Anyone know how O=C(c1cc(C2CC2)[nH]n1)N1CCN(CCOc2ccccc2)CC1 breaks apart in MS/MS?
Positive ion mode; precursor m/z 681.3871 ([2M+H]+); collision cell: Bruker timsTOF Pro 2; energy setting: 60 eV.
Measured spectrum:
**strong (>30%)** 135.055 [C7H7N2O+],298.155 [C17H20N3O2+],341.199 [C19H25N4O2+]
**medium (5-30%)** 113.106 [C6H13N2+],134.071 [C7H8N3+],178.098 [C9H12N3O+],204.114 [C11H14N3O+],207.149 [C12H19N2O+],247.148,247.156 [C13H19N4O+],247.184
Ion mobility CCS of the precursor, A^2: 270.4
